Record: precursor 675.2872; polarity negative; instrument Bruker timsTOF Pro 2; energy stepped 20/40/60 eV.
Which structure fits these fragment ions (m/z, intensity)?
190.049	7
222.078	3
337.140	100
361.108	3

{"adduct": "[2M-H]-", "formula": "C16H22N2O6", "fragments": "337.140 C16H21N2O6-, 222.078 C11H12NO4-, 190.049 C10H8NO3-", "name": "2-{[(4R)-1-(2,4-dimethoxybenzoyl)-4-hydroxypyrrolidin-3-yl](methyl)amino}acetic acid", "smiles": "COc1ccc(C(=O)N2CC(O)C(N(C)CC(=O)O)C2)c(OC)c1"}
